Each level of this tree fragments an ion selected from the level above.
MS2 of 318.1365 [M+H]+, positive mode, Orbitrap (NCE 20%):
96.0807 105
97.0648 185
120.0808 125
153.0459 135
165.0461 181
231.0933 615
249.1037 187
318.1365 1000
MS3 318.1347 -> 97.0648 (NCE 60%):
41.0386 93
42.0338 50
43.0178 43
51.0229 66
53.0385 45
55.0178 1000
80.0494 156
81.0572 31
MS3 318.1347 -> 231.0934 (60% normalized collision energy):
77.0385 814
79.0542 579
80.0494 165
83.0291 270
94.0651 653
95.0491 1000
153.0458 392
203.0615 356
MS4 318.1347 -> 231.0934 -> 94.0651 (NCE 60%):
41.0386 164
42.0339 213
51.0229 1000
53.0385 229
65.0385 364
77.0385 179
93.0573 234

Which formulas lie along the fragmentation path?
C15H17FN5O2+ -(C9H8FN5O)-> C6H9O+
C15H17FN5O2+ -(C2H5N3O)-> C13H12FN2O+ -(C7H4FNO)-> C6H8N+
{"formula": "C15H16FN5O2", "smiles": "OC1(Cn2ccnn2)CCN(c2nc3c(F)cccc3o2)CC1"}
